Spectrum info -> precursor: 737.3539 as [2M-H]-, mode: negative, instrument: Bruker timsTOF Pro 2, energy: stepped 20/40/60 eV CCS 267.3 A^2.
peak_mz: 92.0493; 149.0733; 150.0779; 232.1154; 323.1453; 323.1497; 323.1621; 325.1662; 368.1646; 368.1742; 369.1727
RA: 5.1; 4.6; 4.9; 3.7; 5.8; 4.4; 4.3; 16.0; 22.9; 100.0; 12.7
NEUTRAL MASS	369.1801
FORMULA	C19H23N5O3
RDBE	11
GROUPS	amide; tertiary amine; benzene ring; piperidine
SMILES	NC(=O)c1cc(NC(=O)C2CCCN(CC(=O)Nc3ccccc3)C2)c[nH]1
NAME	N-(5-carbamoyl-1H-pyrrol-3-yl)-1-[(phenylcarbamoyl)methyl]piperidine-3-carboxamide
